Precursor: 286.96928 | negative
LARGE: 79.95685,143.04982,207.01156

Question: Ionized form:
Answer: [M-H]-
Question: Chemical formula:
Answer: C10H8O6S2
Question: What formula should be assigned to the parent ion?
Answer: C10H7O6S2-
Question: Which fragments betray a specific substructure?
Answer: 79.95685 = SO3 radical anion
Question: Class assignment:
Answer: Benzenoids > Naphthalenes > Naphthalene sulfonic acids and derivatives
Question: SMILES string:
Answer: O=S(=O)(O)c1cccc2c(S(=O)(=O)O)cccc12
Question: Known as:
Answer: 1,5-NAPHTHALENEDISULFONIC ACID
Question: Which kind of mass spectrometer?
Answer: Orbitrap ID-X
Question: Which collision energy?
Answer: NCE 60
